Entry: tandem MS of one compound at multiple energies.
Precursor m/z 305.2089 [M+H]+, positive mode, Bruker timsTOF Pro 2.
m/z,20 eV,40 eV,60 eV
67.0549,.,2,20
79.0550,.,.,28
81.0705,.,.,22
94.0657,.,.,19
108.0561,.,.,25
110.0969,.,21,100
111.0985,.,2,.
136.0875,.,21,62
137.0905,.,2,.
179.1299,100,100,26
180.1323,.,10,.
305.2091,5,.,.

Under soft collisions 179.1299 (C9H15N4+) leads; under hard collisions 110.0969 (C7H12N+) leads.
1. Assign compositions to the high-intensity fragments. 179.1299 C9H15N4+, 136.0875 C7H10N3+, 110.0969 C7H12N+, 108.0561 C5H6N3+, 94.0657 C6H8N+, 81.0705 C6H9+, 79.0550 C6H7+, 67.0549 C5H7+
2. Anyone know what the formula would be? C15H24N6O
3. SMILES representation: CC(C)Cc1noc(CN2CCCC(Cn3cncn3)C2)n1
